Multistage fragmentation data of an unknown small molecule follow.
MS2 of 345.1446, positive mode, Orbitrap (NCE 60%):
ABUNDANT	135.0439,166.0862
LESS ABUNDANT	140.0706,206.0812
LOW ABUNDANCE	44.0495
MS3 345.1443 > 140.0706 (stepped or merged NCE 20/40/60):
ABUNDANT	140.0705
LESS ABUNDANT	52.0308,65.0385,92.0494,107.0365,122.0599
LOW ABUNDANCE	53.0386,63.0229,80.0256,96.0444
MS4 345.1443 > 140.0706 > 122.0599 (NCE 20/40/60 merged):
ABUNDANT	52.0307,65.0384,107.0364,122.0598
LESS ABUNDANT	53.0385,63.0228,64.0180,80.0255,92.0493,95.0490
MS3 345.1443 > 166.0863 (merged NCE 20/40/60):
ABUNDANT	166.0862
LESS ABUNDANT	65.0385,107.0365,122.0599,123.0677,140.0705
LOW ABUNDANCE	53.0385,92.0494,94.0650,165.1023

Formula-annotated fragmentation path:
C18H21N2O5+ -(C11H11NO3)-> C7H10NO2+ -(H2O)-> C7H8NO+
C18H21N2O5+ -(C9H9NO3)-> C9H12NO2+
1. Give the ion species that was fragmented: [M+H]+
2. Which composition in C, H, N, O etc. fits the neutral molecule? C18H20N2O5
3. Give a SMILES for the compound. COc1cc(C)n(CCNC(=O)Cc2ccc3c(c2)OCO3)c(=O)c1
